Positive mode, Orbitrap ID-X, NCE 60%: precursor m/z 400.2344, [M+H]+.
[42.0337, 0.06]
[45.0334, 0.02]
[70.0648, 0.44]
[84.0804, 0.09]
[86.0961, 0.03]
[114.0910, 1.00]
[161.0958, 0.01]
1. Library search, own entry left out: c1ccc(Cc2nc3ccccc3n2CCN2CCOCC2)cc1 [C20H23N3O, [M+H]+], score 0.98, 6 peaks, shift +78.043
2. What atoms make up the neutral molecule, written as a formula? C21H29N5O3
3. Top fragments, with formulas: 114.0910 C6H12NO+, 84.0804 C5H10N+, 70.0648 C4H8N+, 42.0337 C2H4N+
4. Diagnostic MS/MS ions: 70.0648 = pyrrolinium (proline/pyrrolidine immonium)
5. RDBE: 10
6. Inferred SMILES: COc1ccc(C2CCCN2C(=O)Nc2cnn(CCN3CCOCC3)c2)cc1
